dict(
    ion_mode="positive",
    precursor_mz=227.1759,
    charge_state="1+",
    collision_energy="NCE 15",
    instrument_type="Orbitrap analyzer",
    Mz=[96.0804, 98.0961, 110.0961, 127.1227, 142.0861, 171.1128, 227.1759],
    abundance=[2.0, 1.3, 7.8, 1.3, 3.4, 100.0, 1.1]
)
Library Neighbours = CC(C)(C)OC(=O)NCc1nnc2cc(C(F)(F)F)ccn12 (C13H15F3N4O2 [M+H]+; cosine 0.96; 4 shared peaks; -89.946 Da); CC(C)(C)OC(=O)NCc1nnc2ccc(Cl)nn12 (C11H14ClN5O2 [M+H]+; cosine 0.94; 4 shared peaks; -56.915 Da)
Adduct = [M+H]+
Candidate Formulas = C12H22N2O2 (+2.2 ppm)
Formula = C12H22N2O2
Fragments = 171.1128 C8H15N2O2+; 142.0861 C7H12NO2+; 110.0961 C7H12N+
Neutral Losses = C4H8 (butene) to 171.1128
Smiles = CC(C)(C)OC(=O)N1CCCC2(CNC2)C1
